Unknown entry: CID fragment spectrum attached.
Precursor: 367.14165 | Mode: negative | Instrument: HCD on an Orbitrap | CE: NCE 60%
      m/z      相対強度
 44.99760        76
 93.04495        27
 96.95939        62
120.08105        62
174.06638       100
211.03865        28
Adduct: [M+HCOO]-
Formula: C18H18N4O2
Smiles: Cc1cccc(NC(=O)Nc2c(C)nc3ccccn3c2=O)c1C
